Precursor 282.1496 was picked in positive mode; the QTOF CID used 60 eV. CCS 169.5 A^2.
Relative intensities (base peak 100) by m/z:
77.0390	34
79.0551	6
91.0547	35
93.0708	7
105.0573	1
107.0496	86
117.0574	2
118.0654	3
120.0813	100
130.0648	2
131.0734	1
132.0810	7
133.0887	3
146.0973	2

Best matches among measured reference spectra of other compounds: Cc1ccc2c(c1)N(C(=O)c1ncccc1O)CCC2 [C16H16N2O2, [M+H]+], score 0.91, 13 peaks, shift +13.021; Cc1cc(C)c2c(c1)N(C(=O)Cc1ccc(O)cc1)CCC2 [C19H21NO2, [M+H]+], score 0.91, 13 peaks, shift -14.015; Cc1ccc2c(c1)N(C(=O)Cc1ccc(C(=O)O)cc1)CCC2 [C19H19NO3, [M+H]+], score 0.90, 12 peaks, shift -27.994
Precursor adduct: [M+H]+
Monoisotopic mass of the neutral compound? 281.1416
What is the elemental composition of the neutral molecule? C18H19NO2
For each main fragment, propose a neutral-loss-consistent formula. 132.0810 C9H10N+; 120.0813 C8H10N+; 107.0496 C7H7O+; 91.0547 C7H7+; 77.0390 C6H5+
Substructure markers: 107.0496 = hydroxybenzyl, 91.0547 = benzyl/tropylium, 77.0390 = phenyl
Structure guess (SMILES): Cc1ccc2c(c1)N(C(=O)Cc1ccc(O)cc1)CCC2
Structure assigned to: 2-(4-hydroxyphenyl)-1-(7-methyl-1,2,3,4-tetrahydroquinolin-1-yl)ethan-1-one
